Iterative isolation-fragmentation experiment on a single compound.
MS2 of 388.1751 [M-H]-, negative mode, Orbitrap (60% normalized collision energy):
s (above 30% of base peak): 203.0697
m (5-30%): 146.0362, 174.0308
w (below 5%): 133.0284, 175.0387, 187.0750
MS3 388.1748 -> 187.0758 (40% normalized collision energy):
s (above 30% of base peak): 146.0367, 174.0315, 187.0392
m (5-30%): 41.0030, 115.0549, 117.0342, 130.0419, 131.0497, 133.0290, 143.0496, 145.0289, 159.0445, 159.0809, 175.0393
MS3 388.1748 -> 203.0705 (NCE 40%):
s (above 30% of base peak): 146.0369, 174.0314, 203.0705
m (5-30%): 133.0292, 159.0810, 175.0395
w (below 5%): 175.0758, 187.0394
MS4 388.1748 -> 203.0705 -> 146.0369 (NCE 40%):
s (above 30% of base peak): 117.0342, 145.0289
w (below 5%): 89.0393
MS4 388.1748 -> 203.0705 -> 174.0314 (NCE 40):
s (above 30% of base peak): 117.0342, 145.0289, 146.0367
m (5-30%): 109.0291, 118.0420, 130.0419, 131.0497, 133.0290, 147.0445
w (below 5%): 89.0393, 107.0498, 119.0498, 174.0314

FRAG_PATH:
C21H26NO6- -(C9H15NO4)-> C12H11O2-
C21H26NO6- -(C9H15NO3)-> C12H11O3- -(C3H5O)-> C9H6O2-
C21H26NO6- -(C9H15NO3)-> C12H11O3- -(C2H5)-> C10H6O3-
{"formula": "C21H27NO6", "class": "Organic acids and derivatives / Carboxylic acids and derivatives", "smiles": "CCCc1cc(=O)oc2cc(OC(C)C(=O)NC(CC(C)C)C(=O)O)ccc12"}
